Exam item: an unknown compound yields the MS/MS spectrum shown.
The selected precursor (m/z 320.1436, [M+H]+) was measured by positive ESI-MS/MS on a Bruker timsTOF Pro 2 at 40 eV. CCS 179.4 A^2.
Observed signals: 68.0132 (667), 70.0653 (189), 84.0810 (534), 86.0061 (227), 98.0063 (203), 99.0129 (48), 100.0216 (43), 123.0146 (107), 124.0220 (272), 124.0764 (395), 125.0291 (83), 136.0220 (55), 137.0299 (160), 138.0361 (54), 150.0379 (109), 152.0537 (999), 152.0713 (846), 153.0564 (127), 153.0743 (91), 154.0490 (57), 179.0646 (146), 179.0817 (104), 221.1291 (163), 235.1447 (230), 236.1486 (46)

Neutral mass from [M+H]+: 320.1436 - 1.0073 = 319.1363 Da.
Against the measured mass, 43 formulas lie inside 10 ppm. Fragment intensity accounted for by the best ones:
C13H22FN3O3S -0.8 ppm, 94%
C14H26NO3PS -2.4 ppm, 83%
C16H21N3O2S +2.7 ppm, 94%
C9H18FN9OS +7.6 ppm, 90%
Coverage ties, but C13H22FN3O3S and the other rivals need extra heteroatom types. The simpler C16H21N3O2S is right (+2.7 ppm; RDBE 8).
Fragments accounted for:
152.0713 C8H10NO2+, loss of C8H12N2S
152.0537 C8H10NS+, loss of C8H12N2O2
124.0764 C7H10NO+, loss of C9H12N2OS
84.0810 C5H10N+, loss of C11H12N2O2S; tetrahydropyridinium (piperidine type)
68.0132 C3H2NO+, loss of C13H20N2OS
Parts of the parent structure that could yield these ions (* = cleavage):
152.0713 *C(=O)c1cc(C(C)CC)no1
152.0537 *CCCCC(*)c1nccs1
124.0764 *c1cc(C(C)CC)no1
84.0810 *C1CCCCN1*
Pretty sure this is CCC(C)c1cc(C(=O)N2CCCCC2c2nccs2)on1 - formula checks out as C16H21N3O2S.
